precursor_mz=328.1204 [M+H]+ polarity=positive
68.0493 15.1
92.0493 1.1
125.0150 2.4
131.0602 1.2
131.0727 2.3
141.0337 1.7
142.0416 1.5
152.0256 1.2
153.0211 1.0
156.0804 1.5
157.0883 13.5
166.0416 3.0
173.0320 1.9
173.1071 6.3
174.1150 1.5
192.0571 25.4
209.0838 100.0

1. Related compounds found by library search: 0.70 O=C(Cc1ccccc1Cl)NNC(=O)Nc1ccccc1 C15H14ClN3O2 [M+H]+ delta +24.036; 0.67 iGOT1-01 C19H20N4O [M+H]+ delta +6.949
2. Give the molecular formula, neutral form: C18H18ClN3O
3. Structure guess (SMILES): Cc1ccc(N(C(=O)Nc2ccccc2)C2=NCCC2)cc1Cl
4. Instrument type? Orbitrap ID-X
5. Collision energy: 60% (normalized)
